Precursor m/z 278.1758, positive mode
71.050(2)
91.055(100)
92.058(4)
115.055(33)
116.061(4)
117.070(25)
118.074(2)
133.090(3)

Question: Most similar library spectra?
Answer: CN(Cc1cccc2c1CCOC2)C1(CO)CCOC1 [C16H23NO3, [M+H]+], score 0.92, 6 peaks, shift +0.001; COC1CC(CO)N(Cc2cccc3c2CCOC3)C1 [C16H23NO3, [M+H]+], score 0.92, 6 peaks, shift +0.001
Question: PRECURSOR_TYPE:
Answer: [M+H]+
Question: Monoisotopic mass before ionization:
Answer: 277.1678
Question: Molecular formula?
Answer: C16H23NO3
Question: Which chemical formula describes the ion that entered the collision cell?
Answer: C16H24NO3+
Question: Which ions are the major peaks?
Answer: 117.070 C9H9+; 115.055 C9H7+; 91.055 C7H7+
Question: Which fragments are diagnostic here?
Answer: 91.055 = benzyl/tropylium
Question: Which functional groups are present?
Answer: amide, methoxy, benzene ring
Question: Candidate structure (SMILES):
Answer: COCC(Cc1ccccc1)N(C)C(=O)C1CCCO1
Question: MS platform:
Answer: Bruker timsTOF Pro 2
Question: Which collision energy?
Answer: 60 eV
Question: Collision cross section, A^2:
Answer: 159.7
